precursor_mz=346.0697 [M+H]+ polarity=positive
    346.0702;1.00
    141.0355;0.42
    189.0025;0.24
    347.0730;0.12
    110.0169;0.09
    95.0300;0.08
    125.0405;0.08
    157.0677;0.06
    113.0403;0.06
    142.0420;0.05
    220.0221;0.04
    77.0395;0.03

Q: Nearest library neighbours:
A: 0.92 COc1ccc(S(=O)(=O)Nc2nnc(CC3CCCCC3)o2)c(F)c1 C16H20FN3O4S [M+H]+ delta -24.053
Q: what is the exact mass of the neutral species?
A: 345.0617
Q: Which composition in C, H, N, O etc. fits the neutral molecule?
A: C13H16FN3O3S2
Q: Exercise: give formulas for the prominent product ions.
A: 189.0025 C7H6FO3S+, 125.0405 C7H6FO+, 113.0403 C6H6FO+, 95.0300 C6H4F+
Q: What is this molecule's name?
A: N-(5-tert-butyl-1,3,4-thiadiazol-2-yl)-2-fluoro-4-methoxybenzene-1-sulfonamide
Q: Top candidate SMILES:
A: COc1ccc(S(=O)(=O)Nc2nnc(C(C)(C)C)s2)c(F)c1
Q: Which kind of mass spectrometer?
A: Bruker timsTOF Pro 2
Q: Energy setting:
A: 20/40/60 eV combined
Q: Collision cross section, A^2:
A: 175.1
